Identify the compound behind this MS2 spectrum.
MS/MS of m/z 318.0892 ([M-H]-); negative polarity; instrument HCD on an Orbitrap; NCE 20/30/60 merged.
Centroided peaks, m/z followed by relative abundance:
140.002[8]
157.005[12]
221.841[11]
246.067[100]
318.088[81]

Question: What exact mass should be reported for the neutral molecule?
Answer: 319.0975
Question: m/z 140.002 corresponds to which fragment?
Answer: C7H5ClO-
Question: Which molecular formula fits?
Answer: C17H18ClNO3
Question: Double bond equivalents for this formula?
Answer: 9
Question: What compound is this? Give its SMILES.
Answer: CCOc1ccc(CNCc2ccc(C(=O)O)cc2)cc1Cl
